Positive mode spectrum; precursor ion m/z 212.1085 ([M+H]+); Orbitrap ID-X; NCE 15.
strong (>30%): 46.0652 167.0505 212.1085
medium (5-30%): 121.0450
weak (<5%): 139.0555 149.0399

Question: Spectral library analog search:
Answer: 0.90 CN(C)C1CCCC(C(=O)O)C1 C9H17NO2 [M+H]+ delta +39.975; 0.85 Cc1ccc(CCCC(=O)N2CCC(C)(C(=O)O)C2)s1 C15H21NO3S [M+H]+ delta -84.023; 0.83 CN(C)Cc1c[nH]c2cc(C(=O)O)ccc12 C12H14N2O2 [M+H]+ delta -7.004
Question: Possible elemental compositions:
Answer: C11H14FNO2 (+1.7 ppm), C8H15F2NO3 (-3.7 ppm)
Question: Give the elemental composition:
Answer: C11H14FNO2
Question: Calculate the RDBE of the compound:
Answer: 5
Question: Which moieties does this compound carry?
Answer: carboxylic acid; tertiary amine; benzene ring; aryl fluoride
Question: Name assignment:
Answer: 2-(dimethylamino)-2-(4-fluorophenyl)propanoic acid
Question: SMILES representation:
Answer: CN(C)C(C)(C(=O)O)c1ccc(F)cc1
